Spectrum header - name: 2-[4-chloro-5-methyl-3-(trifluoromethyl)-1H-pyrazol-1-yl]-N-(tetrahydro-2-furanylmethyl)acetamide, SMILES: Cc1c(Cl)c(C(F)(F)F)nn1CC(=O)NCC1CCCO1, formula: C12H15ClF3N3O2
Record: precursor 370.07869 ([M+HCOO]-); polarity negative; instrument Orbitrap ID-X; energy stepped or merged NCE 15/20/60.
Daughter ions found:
strong (>30%): 324.07297 44.99782
medium (5-30%): 197.00921 182.99381
